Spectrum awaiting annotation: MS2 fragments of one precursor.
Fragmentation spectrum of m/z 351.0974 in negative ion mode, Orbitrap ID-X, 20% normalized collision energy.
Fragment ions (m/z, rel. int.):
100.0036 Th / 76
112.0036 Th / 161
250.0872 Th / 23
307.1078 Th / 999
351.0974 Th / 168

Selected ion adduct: [M-H]-
Composition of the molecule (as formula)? C19H16N2O5
Which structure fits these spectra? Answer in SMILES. c1(C(=O)NCC(=O)O)nc(C)c2cc(Oc3ccccc3)ccc2c1O
Compound: Roxadustat
